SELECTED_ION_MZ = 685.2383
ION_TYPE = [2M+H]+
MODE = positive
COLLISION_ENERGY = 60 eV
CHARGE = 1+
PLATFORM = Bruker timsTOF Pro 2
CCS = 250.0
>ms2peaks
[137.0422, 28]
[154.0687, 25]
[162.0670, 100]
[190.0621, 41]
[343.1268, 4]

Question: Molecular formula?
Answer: C17H18N4O2S
Question: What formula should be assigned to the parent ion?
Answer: C34H37N8O4S2+
Question: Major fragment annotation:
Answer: 190.0621 C9H8N3O2+, 162.0670 C8H8N3O+, 154.0687 C8H12NS+, 137.0422 C8H9S+
Question: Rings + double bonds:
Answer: 11
Question: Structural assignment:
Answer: Cc1[nH]c2ccnn2c(=O)c1CC(=O)N1CCCC1c1ccsc1
